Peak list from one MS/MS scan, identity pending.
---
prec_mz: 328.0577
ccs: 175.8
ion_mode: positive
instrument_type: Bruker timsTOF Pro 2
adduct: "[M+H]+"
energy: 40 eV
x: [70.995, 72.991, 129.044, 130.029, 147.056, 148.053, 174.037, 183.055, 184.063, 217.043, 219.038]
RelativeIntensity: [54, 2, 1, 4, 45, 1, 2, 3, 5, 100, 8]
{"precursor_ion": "C16H14N3OS2+", "formula": "C16H13N3OS2", "rdbe": "12", "groups": "amide, thioether, benzene ring, pyridine, thiazole", "smiles": "NC(=O)c1ccc(-c2nc(CSc3ccccn3)cs2)cc1"}
